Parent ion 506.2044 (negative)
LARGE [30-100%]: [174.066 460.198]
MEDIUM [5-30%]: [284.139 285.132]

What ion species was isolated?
[M+HCOO]-
Q: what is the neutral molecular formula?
C25H27N5O4
Compound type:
Azoles / Oxadiazoles
Detected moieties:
amide, benzene ring, piperidine
Inferred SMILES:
CC(=O)Nc1ccc(CC(=O)N2CCCC(c3nc(-c4ccc(NC(C)=O)cc4)no3)C2)cc1
Name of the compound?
N-[4-(5-{1-[2-(4-ACETAMIDOPHENYL)ACETYL]PIPERIDIN-3-YL}-1,2,4-OXADIAZOL-3-YL)PHENYL]ACETAMIDE
Instrument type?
Orbitrap ID-X
CE:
NCE 15%
